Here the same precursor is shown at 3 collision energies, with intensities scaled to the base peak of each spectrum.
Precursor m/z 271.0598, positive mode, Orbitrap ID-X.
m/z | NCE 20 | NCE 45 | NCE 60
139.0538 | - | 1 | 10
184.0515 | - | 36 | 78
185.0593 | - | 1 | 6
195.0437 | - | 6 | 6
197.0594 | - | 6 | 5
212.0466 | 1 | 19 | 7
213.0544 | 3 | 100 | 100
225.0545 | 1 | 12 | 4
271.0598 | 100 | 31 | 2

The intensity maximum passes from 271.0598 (C15H11O5+) at low energy to 213.0544 (C13H9O3+) at high energy.
{"adduct": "[M+H]+", "fragments": "225.0545 C14H9O3+, 213.0544 C13H9O3+, 212.0466 C13H8O3+, 184.0515 C12H8O2+", "formula": "C15H10O5", "smiles": "O=C(O)COc1ccc2c(=O)c3ccccc3oc2c1"}
